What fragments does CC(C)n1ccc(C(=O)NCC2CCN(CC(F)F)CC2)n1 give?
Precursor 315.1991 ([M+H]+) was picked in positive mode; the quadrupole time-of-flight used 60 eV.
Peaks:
m/z | Intensität | Zuordnung
----- | ----- | -----
95.024 | 100 | C4H3N2O+
162.109 | 20 | C8H14F2N+
108.062 | 7 | C4H8F2N+
137.071 | 7 | C7H9N2O+
94.047 | 5 | C3H6F2N+
134.078 | 5 | C6H10F2N+
120.062 | 4 | C5H8F2N+
92.031 | 4 | C3H4F2N+
82.065 | 2 | C5H8N+
69.069 | 2 | C5H9+
Ion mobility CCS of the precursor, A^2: 175.3
